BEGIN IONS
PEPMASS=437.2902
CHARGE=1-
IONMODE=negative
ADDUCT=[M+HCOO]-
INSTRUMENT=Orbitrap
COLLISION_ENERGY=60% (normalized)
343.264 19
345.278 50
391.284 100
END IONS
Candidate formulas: C22H42F2OS (-1.1 ppm), C24H40O4 (-1.7 ppm), C25H41FS (+1.8 ppm), C17H40N6O2S (-3.4 ppm), C21H41FO5 (-4.6 ppm); 10 CHNOPSFCl formulas within 5 ppm
Which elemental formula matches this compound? C24H40O4
Major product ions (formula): 391.284 C24H39O4-; 345.278 C23H37O2-; 343.264 C23H35O2-
From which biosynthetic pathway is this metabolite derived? Terpenoids / Steroids
Functional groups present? carboxylic acid; alcohol; steroid-type tetracycle
Inferred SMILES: CC(CCC(=O)O)C1CCC2C3CCC4CC(O)CCC4(C)C3CC(O)C12C
Proper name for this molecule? Deoxycholic acid
Taxonomic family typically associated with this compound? Hominidae
